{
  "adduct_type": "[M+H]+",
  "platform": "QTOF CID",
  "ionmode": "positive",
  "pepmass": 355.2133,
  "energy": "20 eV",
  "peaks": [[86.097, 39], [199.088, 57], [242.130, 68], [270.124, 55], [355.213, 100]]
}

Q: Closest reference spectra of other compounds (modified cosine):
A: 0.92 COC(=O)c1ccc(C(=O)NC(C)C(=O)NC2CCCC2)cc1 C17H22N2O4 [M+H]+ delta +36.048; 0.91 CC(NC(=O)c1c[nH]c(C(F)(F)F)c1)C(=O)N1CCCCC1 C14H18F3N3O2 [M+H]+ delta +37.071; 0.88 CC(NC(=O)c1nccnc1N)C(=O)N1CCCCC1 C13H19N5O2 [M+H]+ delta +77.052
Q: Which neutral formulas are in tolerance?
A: C20H26N4O2 (+1.3 ppm), C13H23FN10O (+5.6 ppm), C13H31N4O5P (+8.0 ppm), C15H24F2N8 (-9.0 ppm); 39 CHNOPSFCl formulas within 10 ppm
Q: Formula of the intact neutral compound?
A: C20H26N4O2
Q: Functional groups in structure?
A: amide; benzene ring; piperidine; pyrazole
Q: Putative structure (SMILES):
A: Cc1ccccc1-n1ncc(C(=O)NC(C)C(=O)N2CCCCC2)c1C
Q: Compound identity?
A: 5-methyl-1-(2-methylphenyl)-N-[1-oxo-1-(piperidin-1-yl)propan-2-yl]-1H-pyrazole-4-carboxamide
